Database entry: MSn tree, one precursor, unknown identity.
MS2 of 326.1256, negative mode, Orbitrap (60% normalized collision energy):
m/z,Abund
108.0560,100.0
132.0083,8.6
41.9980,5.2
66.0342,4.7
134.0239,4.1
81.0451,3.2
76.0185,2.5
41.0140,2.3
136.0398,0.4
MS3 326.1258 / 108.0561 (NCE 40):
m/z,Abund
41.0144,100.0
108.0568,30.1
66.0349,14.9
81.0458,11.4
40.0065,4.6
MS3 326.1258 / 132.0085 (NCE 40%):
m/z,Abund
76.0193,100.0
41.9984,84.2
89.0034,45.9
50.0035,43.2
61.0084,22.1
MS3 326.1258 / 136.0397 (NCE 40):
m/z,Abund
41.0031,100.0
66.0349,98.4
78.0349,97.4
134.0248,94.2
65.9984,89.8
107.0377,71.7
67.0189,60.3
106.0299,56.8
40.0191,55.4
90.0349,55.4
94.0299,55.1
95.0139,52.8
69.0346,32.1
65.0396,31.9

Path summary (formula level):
C16H16N5O3-, minus C11H10N2O3 gives C5H6N3-
C16H16N5O3-, minus C9H14N4O gives C7H2NO2-
C16H16N5O3-, minus C9H10N4O gives C7H6NO2-
Ion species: [M-H]-
Elemental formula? C16H17N5O3
Connectivity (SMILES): O=C(Nc1ccc2c(c1)OCO2)N1CC(n2cc(C3CC3)nn2)C1
